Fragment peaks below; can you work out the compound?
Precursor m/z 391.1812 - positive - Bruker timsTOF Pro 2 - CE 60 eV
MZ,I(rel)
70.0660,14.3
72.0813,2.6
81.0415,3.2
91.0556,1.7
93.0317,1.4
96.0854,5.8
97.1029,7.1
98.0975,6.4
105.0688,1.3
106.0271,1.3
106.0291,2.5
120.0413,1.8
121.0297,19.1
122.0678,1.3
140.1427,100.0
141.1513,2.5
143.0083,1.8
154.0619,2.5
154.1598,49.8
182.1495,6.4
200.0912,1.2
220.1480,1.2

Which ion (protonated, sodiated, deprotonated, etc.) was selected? [M+Na]+. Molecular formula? C19H26F2N2O3. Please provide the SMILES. CC(C)(C)C1CCN(C(=O)CNC(=O)c2ccccc2OC(F)F)CC1.
